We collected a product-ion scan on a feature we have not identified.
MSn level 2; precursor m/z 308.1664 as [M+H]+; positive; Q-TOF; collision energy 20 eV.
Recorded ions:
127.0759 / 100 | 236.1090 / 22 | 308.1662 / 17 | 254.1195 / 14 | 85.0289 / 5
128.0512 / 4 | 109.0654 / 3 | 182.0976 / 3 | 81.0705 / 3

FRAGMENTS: 254.1195 C13H17FNO3+, 236.1090 C13H15FNO2+, 128.0512 C6H7FNO+, 127.0759 C7H11O2+, 85.0289 C4H5O2+
FORMULA: C17H22FNO3
GROUPS: amide, benzene ring, aryl fluoride
SMILES: O=C(CCC1CCCO1)Nc1ccc(F)cc1OCC1CC1
